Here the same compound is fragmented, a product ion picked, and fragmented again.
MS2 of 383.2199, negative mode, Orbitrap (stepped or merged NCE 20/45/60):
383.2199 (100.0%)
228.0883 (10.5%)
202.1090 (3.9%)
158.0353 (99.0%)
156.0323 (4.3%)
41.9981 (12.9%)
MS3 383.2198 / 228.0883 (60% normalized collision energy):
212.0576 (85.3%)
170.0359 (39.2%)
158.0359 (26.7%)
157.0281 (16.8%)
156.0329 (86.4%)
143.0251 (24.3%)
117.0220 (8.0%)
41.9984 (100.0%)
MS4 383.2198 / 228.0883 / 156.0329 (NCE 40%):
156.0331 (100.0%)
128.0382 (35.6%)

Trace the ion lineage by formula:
C20H27N6O2-, minus C9H17NO gives C11H10N5O-
Q: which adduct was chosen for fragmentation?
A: [M-H]-
Q: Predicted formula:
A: C20H28N6O2
Q: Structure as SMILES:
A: c1cc(NC(=O)N2CCC(C3CCOCC3)C2)cc(-n2cnc(N(C)C)n2)c1
